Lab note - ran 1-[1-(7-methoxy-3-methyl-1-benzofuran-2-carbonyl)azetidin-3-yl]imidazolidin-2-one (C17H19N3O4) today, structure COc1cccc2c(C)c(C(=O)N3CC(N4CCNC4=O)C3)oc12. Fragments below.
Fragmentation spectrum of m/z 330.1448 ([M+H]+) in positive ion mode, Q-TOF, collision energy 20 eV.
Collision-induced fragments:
mz: 99.056, int: 349 C4H7N2O+
mz: 113.072, int: 34 C5H9N2O+
mz: 125.071, int: 583 C6H9N2O+
mz: 143.082, int: 121
mz: 168.077, int: 48 C7H10N3O2+
mz: 189.055, int: 551 C11H9O3+
mz: 206.082, int: 54 C11H12NO3+
mz: 232.097, int: 24 C13H14NO3+
mz: 244.097, int: 140 C14H14NO3+
mz: 330.146, int: 1000 C17H20N3O4+
